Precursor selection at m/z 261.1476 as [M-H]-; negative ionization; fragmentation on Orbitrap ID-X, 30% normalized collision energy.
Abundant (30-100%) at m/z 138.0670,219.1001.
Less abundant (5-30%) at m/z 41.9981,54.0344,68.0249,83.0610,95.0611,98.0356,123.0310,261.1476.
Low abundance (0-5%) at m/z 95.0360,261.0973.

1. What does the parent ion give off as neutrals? C3H6 (propene) to 219.1001
2. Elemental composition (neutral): C12H18N6O
3. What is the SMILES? N(Cc1nncn1C(C)C)C(=O)c1cc(C)nn1C
